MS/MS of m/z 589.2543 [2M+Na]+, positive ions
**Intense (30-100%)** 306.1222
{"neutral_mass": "283.1321", "formula": "C16H17N3O2", "fragments": "306.1222 C16H17N3NaO2+", "instrument": "Bruker timsTOF Pro 2", "collision_energy": "20 eV", "ccs": "249.1"}
